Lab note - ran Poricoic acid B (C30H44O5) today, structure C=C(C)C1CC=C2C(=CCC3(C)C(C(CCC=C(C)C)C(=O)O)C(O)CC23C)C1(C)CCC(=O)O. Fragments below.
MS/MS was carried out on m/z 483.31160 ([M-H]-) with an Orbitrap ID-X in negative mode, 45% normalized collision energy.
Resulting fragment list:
Dominant (> 30 %): 409.27460. Intermediate (5–30 %): 71.01317 / 411.28986 / 483.31210.
